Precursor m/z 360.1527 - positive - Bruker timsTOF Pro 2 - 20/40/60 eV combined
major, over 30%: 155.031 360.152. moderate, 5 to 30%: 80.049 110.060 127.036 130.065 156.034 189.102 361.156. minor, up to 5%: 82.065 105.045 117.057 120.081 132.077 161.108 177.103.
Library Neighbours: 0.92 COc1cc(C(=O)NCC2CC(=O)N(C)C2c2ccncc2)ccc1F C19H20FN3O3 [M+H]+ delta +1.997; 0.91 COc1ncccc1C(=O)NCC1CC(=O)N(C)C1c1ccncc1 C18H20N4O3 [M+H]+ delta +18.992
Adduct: [M+H]+
Formula: C19H19F2N3O2
Precursor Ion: C19H20F2N3O2+
Fragments: 155.031 C8H5F2O+, 127.036 C7H5F2+, 80.049 C5H6N+
Smiles: N(CC1CC(=O)N(C)C1c1ccncc1)C(=O)c1cc(C)c(F)cc1F
